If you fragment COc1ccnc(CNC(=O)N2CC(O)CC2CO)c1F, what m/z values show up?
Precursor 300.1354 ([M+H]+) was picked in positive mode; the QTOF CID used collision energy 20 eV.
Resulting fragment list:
Peak m/z,rel_int
183.057,999
118.087,472
300.136,107
140.052,67
100.077,40
157.077,31
Ion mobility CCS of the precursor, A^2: 167.0
